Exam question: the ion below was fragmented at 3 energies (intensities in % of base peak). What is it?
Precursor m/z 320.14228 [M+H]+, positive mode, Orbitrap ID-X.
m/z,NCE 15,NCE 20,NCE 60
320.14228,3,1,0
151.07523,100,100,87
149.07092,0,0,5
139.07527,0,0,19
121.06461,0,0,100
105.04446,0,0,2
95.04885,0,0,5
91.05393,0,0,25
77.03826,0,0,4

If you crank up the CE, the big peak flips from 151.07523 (C9H11O2+) to 121.06461 (C8H9O+).
1. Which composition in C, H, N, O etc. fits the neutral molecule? C16H21N3O2S
2. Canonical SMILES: COc1ccc(CNCCCSc2ncccn2)c(OC)c1
